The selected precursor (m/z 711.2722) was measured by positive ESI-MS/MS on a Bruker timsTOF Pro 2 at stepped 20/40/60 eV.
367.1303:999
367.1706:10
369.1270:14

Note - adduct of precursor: [2M+Na]+. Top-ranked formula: C18H21ClN4O.
